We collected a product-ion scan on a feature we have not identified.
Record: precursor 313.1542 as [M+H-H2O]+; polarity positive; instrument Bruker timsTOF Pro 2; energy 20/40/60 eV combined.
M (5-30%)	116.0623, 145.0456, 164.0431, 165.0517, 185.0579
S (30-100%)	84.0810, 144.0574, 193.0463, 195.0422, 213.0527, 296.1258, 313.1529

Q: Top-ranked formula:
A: C18H22N2O4
Q: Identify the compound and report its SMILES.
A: c1ccc(OC)cc1CC1CCN(Cc2nc(C(=O)O)co2)CC1
Q: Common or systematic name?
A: 2-({4-[(3-methoxyphenyl)methyl]piperidin-1-yl}methyl)-1,3-oxazole-4-carboxylic acid
